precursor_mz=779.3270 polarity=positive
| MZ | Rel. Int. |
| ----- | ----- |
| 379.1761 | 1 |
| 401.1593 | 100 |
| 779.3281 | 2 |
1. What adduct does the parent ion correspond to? [2M+Na]+
2. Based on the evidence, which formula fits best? C21H22N4O3
3. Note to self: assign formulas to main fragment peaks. 401.1593 C21H22N4NaO3+
4. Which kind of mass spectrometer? Bruker timsTOF Pro 2
5. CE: 20 eV
6. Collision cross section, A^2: 270.9
